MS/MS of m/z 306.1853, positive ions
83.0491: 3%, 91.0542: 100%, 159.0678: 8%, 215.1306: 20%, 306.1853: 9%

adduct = [M+H]+
formula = C21H23NO
rdbe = 11
smiles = CC1(C)CC(=O)C=C(N(Cc2ccccc2)c2ccccc2)C1
instrument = Orbitrap ID-X
collision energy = NCE 45%
